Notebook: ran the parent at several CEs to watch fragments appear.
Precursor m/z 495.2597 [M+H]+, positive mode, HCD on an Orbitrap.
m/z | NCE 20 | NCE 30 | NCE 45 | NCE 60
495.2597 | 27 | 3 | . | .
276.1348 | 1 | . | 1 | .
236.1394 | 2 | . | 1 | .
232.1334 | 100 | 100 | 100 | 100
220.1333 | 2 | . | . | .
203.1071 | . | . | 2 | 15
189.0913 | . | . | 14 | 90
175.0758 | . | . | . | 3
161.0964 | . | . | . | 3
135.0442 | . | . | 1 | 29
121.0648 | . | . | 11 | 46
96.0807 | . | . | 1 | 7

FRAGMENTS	232.1334 C14H18NO2+, 203.1071 C13H15O2+, 189.0913 C12H13O2+, 135.0442 C8H7O2+, 121.0648 C8H9O+
FORMULA	C27H34N4O5
SMILES	C(=O)(c1ccc(OC)cc1)C1CCN(CC(=O)N(Cc2nc3c(c(=O)[nH]2)COCC3)CC2CC2)CC1
NAME	NVP-TNKS656
